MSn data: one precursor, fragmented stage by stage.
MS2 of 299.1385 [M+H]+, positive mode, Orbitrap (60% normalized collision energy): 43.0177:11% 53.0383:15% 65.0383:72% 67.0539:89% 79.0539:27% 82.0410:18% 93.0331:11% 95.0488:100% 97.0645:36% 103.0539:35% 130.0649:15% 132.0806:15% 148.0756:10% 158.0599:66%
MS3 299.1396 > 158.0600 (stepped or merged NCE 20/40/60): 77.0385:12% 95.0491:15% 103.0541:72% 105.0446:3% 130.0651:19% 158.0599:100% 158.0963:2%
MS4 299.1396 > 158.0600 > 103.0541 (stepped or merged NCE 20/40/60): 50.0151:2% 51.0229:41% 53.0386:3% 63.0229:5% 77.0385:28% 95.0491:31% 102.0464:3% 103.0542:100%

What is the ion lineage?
C17H19N2O3+ -(C7H11NO2)-> C10H8NO+ -(C2HNO)-> C8H7+
Formula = C17H18N2O3
Smiles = COCC(NC(=O)c1cc2cccc(C)c2[nH]1)c1ccco1
